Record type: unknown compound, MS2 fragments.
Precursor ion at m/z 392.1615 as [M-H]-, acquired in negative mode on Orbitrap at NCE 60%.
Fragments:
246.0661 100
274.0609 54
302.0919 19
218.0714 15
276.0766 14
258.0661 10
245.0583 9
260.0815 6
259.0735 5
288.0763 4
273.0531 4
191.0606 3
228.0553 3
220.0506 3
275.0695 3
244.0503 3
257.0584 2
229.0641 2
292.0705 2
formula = C22H23N3O4
smiles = C#Cc1cccc(Nc2ncnc3cc(OCCOC)c(OCCOC)cc23)c1
name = Erlotinib
